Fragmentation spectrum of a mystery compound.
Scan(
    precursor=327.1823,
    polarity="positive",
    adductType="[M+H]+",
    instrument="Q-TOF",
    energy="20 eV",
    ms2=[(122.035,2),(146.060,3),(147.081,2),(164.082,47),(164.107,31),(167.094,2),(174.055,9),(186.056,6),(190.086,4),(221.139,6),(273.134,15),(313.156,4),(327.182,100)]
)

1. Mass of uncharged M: 326.1743
2. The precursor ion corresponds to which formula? C18H23N4O2+
3. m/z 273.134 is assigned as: C14H17N4O2+
4. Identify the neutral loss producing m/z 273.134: C4H6
5. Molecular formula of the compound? C18H22N4O2
6. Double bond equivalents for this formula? 10
7. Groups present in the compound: urea; benzene ring; pyrazole
8. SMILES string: CC1COc2ccccc2CN1C(=O)Nc1cnn(C2CCC2)c1
